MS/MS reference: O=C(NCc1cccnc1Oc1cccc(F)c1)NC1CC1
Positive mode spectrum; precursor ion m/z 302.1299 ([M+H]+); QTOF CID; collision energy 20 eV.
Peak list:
+++ [30-100%]: 302.1302; 245.0726; 202.0668 | ++ [5-30%]: 190.0668 | + [0-5%]: 219.0936
